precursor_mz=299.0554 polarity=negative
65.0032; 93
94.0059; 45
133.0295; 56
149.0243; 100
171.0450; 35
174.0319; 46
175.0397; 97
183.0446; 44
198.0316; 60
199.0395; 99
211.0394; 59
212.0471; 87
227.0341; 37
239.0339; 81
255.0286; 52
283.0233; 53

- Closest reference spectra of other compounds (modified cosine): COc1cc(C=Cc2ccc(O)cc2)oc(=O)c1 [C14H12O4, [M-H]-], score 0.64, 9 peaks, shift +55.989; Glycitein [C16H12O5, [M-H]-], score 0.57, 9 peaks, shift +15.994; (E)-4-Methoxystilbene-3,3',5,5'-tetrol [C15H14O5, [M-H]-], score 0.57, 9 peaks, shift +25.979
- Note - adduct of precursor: [M-H]-
- Give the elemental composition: C16H12O6
- Molecular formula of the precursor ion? C16H11O6-
- Fragmentation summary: 239.0339 C14H7O4-; 175.0397 C10H7O3-; 149.0243 C8H5O3-
- Chemical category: Isoflavonoids / Isoflav-2-enes
- Natural-product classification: Shikimates and Phenylpropanoids / Isoflavonoids
- Which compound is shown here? Barpisoflavone A
- Top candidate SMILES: COc1cc(O)cc2occ(-c3ccc(O)cc3O)c(=O)c12
- Most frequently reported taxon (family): Fabaceae
- Which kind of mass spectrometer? Orbitrap ID-X
- Collision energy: 60% (normalized)
